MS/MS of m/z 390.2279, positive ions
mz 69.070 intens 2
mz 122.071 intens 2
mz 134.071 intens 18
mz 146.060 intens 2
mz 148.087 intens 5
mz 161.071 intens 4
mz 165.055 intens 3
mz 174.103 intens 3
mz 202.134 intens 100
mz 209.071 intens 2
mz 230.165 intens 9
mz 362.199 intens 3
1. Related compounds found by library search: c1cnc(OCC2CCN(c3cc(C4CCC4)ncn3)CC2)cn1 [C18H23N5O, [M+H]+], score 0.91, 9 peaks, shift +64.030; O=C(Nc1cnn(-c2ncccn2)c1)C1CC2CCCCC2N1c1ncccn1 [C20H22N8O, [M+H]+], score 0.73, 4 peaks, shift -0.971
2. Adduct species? [M+H]+
3. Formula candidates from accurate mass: C17H34F3NO3S (-1.4 ppm), C23H27N5O (-2.4 ppm), C17H32ClN5O3 (+3.2 ppm), C15H28FN7O4 (+5.0 ppm); 24 CHNOPSFCl formulas within 5 ppm
4. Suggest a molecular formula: C23H27N5O
5. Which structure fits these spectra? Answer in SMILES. Cc1nc2ccccc2c(=O)n1CC1CCN(c2cc(C3CCC3)ncn2)CC1
6. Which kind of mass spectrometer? Orbitrap ID-X
7. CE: NCE 60%
